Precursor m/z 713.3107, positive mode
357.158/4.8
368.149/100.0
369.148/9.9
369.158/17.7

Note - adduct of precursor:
[2M+Na]+
Molecular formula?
C17H20FN5O2
Key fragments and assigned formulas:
368.149 C17H20FN5NaO2+
Instrument:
Bruker timsTOF Pro 2
Collision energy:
20 eV
Collision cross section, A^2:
249.1
